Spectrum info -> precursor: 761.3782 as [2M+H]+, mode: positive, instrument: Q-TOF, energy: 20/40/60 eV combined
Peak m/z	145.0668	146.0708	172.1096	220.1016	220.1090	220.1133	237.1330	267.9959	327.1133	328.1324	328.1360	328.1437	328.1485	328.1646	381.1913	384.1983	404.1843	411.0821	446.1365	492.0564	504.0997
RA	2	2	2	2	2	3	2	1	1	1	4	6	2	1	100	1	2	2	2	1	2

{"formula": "C21H24N4O3", "fragments": "381.1913 C21H25N4O3+", "rdbe": "12", "smiles": "CC(NC(=O)NCc1ccnc(N2CCOCC2)c1)c1cc2ccccc2o1"}
